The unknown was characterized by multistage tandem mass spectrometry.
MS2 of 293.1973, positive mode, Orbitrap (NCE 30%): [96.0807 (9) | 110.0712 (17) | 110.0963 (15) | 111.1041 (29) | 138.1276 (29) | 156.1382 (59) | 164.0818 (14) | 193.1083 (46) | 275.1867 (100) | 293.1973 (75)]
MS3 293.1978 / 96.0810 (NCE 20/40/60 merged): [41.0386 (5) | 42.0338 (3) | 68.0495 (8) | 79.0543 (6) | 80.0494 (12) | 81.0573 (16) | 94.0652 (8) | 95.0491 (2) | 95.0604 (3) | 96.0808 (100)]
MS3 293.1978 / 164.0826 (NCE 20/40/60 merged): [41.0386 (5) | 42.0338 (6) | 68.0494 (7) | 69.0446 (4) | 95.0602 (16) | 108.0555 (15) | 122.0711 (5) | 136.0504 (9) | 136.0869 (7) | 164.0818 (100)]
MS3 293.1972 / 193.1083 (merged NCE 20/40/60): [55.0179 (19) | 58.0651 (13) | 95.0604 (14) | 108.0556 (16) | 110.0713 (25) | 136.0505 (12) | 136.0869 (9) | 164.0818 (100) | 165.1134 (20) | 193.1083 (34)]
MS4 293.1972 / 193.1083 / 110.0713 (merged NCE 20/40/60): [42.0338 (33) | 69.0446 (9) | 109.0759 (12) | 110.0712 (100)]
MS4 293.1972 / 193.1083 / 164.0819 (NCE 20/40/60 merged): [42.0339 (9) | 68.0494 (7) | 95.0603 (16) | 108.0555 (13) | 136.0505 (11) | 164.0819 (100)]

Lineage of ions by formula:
C15H25N4O2+, minus C9H15N3O2 gives C6H10N+
C15H25N4O2+, minus C7H15NO gives C8H10N3O+
C15H25N4O2+, minus C6H12O gives C9H13N4O+, minus C4H5NO gives C5H8N3+
C15H25N4O2+, minus C6H12O gives C9H13N4O+, minus CH3N gives C8H10N3O+
- Which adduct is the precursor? [M+H]+
- Proposed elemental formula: C15H24N4O2
- Give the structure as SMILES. Cn1cc(N2CCC(N3CCC(O)C(C)(C)C3)C2=O)cn1
